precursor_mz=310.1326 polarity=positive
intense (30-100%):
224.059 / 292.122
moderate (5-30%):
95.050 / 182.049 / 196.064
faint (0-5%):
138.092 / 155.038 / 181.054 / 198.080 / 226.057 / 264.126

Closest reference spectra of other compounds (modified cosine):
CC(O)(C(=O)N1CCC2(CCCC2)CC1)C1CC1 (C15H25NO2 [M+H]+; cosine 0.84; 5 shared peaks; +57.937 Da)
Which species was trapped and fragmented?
[M+H]+
Uncharged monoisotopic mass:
309.1244
Candidate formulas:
C12H21ClFN3O3 (-0.7 ppm), C15H20ClN3O2 (+3.0 ppm), C21H15N3 (-4.1 ppm), C8H17ClFN9O (+8.0 ppm); 33 CHNOPSFCl formulas within 10 ppm
Based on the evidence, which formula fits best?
C15H20ClN3O2
Structural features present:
amide; alcohol; pyridine; piperazine; aryl chloride
Suggested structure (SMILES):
N1(C(=O)C(C)(O)C2CC2)CCN(c2ncccc2Cl)CC1
Which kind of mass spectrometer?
Bruker timsTOF Pro 2
Collision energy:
20 eV
CCS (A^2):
165.8
